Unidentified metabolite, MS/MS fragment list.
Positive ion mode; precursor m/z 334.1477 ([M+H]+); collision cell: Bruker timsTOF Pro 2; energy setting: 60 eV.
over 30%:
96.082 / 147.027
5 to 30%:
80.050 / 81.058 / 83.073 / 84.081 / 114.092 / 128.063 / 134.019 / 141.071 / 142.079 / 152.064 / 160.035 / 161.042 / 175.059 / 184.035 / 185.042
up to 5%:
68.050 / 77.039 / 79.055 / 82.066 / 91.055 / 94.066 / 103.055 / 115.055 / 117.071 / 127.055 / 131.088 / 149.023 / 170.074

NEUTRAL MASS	333.1399
PRECURSOR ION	C18H24NO3S+
FRAGMENTS	184.035 C12H8S+, 147.027 C9H7S+, 96.082 C6H10N+
DIAGNOSTIC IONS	84.081 = tetrahydropyridinium (piperidine type)
FORMULA	C18H23NO3S
RDBE	8
GROUPS	amide, alcohol, benzene ring, piperidine, thiophene
SMILES	O=C(CCCc1csc2ccccc12)N1CCCC(O)(CO)C1
